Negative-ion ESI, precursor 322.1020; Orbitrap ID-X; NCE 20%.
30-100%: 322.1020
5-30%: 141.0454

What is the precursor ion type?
[M-H]-
Top-ranked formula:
C18H17N3OS
How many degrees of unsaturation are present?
12
SMILES:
O=C(NN=Cc1c[nH]c2ccccc12)c1csc2c1CCCC2
